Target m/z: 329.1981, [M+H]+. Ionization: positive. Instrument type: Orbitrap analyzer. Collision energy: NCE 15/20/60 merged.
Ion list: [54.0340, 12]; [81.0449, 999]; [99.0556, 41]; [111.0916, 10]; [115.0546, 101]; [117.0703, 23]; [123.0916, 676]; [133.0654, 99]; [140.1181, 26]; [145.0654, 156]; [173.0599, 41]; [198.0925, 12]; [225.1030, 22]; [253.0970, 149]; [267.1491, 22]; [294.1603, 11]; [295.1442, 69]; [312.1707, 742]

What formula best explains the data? C18H24N4O2. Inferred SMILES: COc1cccc2c1CCC2(N)C(=O)NCc1ccn(C(C)C)n1.
